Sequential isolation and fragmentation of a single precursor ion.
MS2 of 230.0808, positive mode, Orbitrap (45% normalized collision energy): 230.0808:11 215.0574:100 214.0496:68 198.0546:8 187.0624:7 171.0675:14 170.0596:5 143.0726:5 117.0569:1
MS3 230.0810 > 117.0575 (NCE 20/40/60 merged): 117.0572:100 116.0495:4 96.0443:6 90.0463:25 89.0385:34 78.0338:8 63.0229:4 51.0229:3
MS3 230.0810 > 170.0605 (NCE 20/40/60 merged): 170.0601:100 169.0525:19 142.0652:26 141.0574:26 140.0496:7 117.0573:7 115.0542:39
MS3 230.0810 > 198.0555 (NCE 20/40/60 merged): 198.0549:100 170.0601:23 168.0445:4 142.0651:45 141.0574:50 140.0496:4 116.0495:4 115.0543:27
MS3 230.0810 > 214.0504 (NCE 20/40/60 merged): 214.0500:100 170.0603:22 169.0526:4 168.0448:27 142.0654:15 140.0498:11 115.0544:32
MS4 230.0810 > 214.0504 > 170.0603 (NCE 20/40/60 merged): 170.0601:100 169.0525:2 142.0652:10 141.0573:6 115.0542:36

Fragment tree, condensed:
C13H12NO3+ -(C2H4O2)-> C11H8NO+
C13H12NO3+ -(CH4O)-> C12H8NO2+
C13H12NO3+ -(CH4)-> C12H8NO3+ -(CO2)-> C11H8NO+
Q: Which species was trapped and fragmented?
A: [M+H]+
Q: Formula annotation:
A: C13H11NO3
Q: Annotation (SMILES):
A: COc1ccc(C(=O)O)cc1-c1ccccn1
